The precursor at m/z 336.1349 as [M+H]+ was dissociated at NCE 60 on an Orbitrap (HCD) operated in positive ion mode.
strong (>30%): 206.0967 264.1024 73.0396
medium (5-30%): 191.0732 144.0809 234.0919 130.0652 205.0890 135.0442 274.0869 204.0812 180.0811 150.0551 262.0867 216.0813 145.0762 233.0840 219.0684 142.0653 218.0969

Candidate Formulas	C13H23Cl2N5O (-1.0 ppm), C19H17N3O3 (+1.9 ppm), C14H18ClN7O (+4.4 ppm); 29 CHNOPSFCl formulas within 5 ppm
Formula	C19H17N3O3
Diagnostic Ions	130.0652 = indolylmethyl (quinolinium)
Groups	amide, secondary amine, benzene ring, indole
Smiles	NC(=O)C1Cc2c([nH]c3ccccc23)C(c2ccc3c(c2)OCO3)N1
